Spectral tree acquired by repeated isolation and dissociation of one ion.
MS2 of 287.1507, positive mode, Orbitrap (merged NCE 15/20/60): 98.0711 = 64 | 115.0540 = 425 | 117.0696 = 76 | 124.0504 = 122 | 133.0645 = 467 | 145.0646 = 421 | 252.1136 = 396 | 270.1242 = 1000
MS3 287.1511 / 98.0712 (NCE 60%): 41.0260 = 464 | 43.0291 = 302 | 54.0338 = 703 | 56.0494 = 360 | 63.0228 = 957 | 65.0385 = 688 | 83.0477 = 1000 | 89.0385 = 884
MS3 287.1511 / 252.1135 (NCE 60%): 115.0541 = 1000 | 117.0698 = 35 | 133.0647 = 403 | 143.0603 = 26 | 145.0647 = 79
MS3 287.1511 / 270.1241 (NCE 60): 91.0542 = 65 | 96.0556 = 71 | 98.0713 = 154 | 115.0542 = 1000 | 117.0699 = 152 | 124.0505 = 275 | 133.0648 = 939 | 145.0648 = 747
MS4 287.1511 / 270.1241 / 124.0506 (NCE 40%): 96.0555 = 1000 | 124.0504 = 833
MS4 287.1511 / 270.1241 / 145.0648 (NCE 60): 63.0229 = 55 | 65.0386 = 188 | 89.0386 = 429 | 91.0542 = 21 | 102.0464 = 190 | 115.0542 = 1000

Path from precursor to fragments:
C15H19N4O2+, minus C11H11NO2 gives C4H8N3+
C15H19N4O2+, minus H5NO gives C15H14N3O+
C15H19N4O2+, minus H3N gives C15H16N3O2+, minus C10H10O gives C5H6N3O+
C15H19N4O2+, minus H3N gives C15H16N3O2+, minus C5H7N3O gives C10H9O+
Question: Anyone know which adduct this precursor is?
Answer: [M+H]+
Question: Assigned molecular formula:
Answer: C15H18N4O2
Question: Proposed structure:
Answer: COc1cccc2c1CCC2(N)C(=O)Nc1ccn(C)n1
